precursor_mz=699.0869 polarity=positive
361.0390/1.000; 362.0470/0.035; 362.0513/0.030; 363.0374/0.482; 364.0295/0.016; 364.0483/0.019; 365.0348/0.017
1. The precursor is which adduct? [2M+Na]+
2. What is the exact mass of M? 338.0492
3. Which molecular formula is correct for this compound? C15H15ClN2O3S
4. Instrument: Bruker timsTOF Pro 2
5. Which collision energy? 20 eV
6. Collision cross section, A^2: 237.4
